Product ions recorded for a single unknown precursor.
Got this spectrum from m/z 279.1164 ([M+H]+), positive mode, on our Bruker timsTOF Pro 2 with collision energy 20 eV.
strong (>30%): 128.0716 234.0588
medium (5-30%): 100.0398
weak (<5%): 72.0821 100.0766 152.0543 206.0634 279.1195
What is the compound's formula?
C14H18N2O2S
Can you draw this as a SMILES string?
CCNC(=O)CCC(=O)N1CCSc2ccccc21
Name:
4-(3,4-dihydro-2H-1,4-benzothiazin-4-yl)-N-ethyl-4-oxobutanamide
